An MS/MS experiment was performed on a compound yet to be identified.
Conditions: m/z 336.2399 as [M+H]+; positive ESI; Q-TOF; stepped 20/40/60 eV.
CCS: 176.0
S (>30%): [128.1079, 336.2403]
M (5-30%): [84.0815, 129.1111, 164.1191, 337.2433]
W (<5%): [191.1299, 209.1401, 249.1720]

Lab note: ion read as [M+H]+, so M = 336.2399 - 1.0073 = 335.2326 Da.
Filtering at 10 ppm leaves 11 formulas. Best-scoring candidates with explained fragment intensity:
C17H29N5O2 +1.5 ppm, 86%
C14H30FN5O3 -1.9 ppm, 85%
C15H34N3O3P -3.4 ppm, 86%
Coverage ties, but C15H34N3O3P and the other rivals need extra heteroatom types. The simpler C17H29N5O2 is right (+1.5 ppm; RDBE 6).
Formulas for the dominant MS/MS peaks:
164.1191 C9H14N3+, loss of C8H16N2O2
128.1079 C7H14NO+, loss of C10H16N4O
84.0815 C5H10N+, loss of C12H20N4O2; tetrahydropyridinium (piperidine type)
Our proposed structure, Cn1nccc1N1CCCC(NC(=O)C(C)(C)N2CCOCC2)C1, matches the formula C17H29N5O2.
